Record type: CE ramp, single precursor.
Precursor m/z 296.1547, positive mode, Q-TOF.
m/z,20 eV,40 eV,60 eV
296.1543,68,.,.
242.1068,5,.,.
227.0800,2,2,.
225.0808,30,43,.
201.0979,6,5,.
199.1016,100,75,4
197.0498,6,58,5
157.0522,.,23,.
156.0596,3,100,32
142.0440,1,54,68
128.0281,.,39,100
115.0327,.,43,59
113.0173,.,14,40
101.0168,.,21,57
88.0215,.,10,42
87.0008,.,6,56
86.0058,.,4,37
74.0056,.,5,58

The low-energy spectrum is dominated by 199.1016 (C8H15N4S+), the high-energy spectrum by 128.0281 (C4H6N3S+).
By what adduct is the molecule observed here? [M+H]+. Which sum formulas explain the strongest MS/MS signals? 225.0808 C9H13N4OS+; 199.1016 C8H15N4S+; 197.0498 C7H9N4OS+; 156.0596 C6H10N3S+; 142.0440 C5H8N3S+; 128.0281 C4H6N3S+; 113.0173 C4H5N2S+; 101.0168 C3H5N2S+. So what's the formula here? C13H21N5OS. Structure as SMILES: Cc1nsc(N2CCCN(C(=O)NCC3CC3)CC2)n1.
